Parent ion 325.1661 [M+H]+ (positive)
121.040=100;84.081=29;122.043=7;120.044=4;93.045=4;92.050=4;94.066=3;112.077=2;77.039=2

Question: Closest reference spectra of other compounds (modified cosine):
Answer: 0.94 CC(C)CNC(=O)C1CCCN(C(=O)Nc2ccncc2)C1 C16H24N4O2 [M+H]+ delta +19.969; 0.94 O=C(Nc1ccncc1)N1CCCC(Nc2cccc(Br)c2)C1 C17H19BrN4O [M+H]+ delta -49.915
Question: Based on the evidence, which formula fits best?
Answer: C18H20N4O2
Question: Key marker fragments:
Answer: 84.081 = tetrahydropyridinium (piperidine type), 77.039 = phenyl
Question: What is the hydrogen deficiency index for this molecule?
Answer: 11
Question: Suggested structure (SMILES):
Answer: C1C(C(=O)Nc2ccccc2)CCCN1C(=O)Nc1ccncc1
Question: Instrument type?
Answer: Bruker timsTOF Pro 2
Question: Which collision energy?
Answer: 60 eV
Question: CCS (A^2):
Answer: 182.2
